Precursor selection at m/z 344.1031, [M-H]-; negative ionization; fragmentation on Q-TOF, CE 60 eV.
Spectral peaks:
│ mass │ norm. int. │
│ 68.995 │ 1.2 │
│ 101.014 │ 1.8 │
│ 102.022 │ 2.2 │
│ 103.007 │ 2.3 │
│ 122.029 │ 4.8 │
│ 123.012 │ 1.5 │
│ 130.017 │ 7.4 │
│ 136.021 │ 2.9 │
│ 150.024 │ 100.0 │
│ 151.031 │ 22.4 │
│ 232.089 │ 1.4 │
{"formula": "C15H15F4N3O2", "smiles": "C1(C(F)(F)F)CCC(Nc2nc3cc(F)ccc3o2)CN1C(C)=O"}
